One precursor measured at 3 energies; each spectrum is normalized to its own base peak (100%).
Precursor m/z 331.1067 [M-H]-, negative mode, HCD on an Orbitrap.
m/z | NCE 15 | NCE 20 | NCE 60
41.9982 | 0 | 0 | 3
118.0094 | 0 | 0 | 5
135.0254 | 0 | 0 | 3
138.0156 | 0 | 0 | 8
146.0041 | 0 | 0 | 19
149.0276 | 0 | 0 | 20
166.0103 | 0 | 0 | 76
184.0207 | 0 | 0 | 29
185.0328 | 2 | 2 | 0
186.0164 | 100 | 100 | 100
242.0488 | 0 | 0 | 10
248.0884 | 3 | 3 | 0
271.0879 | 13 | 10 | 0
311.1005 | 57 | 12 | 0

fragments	311.1005 C15H14F3N2O2-, 271.0879 C15H12FN2O2-, 166.0103 C8H2F2NO-
formula	C15H16F4N2O2
smiles	NC(=O)C1(CNC(=O)C(F)(F)c2c(F)cccc2F)CCCC1
